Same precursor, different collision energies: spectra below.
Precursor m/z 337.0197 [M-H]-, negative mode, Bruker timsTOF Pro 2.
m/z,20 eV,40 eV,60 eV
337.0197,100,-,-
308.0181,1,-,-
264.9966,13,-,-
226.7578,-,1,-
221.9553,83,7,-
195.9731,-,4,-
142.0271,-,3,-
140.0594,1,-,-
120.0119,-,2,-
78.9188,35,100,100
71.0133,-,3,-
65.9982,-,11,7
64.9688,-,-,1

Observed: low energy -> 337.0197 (C14H14BrN2O3-) base peak; high energy -> 78.9188 (Br-) base peak.
- Which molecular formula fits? C14H15BrN2O3
- Predicted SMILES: CN(CCC(=O)O)Cc1ncc(-c2ccccc2Br)o1
